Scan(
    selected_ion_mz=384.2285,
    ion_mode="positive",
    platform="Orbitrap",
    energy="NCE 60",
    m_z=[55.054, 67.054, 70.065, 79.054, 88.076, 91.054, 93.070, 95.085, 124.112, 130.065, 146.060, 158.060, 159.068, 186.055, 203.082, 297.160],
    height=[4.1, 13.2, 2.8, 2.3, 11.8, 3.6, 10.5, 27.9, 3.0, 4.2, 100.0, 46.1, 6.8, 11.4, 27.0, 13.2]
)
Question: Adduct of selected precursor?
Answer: [M+H]+
Question: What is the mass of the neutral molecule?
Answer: 383.2209
Question: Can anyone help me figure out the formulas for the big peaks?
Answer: 297.160 C18H21N2O2+, 203.082 C11H11N2O2+, 186.055 C11H8NO2+, 158.060 C10H8NO+, 146.060 C9H8NO+, 95.085 C7H11+, 88.076 C4H10NO+, 67.054 C5H7+
Question: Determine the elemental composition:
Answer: C22H29N3O3
Question: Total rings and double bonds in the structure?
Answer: 10
Question: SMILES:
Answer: O=C(Cn1ccc(=O)c2ccccc21)NCC1(N2CCOCC2)CCCCC1
